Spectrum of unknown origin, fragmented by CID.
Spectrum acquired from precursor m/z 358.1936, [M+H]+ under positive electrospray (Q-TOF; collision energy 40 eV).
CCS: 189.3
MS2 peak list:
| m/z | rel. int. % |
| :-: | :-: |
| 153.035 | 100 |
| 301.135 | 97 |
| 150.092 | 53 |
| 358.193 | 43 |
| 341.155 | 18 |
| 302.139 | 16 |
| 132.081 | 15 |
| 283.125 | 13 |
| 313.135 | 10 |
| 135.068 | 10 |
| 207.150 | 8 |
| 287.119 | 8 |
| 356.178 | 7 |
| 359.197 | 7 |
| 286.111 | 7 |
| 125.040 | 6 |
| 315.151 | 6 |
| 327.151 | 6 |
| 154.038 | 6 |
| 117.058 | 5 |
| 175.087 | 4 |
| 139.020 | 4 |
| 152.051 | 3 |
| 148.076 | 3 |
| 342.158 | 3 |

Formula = C20H24FN3O2
Rdbe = 10
Groups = amide; methoxy; tertiary amine; aniline nitrogen; benzene ring; piperazine; aryl fluoride
Smiles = COc1cccc(C(=O)Nc2cc(C)cc(N3CCN(C)CC3)c2)c1F
